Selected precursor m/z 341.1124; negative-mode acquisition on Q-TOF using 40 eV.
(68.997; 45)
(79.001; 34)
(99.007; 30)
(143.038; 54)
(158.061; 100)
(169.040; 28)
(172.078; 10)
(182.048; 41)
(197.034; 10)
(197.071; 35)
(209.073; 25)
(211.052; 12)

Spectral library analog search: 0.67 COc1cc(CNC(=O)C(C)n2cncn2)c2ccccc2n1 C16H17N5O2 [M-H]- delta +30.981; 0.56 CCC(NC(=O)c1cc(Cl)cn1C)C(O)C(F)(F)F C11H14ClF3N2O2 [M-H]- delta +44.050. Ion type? [M-H]-. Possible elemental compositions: C12H23ClN2O7 (+0.9 ppm), C16H17F3N2O3 (+1.6 ppm), C16H20F2N2O2S (-4.9 ppm), C14H16F6N2O (+8.8 ppm), C14H25F2O3PS (-9.7 ppm); 75 CHNOPSFCl formulas within 10 ppm. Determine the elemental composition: C16H17F3N2O3. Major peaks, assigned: 197.071 C12H9N2O-, 182.048 C11H6N2O-, 158.061 C10H8NO-, 143.038 C9H5NO-, 68.997 CF3-. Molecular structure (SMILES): n1c(OC)cc(CNC(=O)C(C)OCC(F)(F)F)c2ccccc12.
